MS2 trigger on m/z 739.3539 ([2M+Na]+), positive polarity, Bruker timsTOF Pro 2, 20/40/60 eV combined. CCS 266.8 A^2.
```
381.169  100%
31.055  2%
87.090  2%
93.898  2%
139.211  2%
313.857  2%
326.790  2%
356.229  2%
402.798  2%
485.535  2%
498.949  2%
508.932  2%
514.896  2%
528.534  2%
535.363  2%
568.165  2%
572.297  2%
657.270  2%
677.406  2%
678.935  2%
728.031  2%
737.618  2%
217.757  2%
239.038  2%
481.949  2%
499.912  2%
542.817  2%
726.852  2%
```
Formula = C19H23FN4O2
Smiles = C1CC1(C(=O)NCC1CC(c2nncn2C)CC1O)c1cccc(F)c1
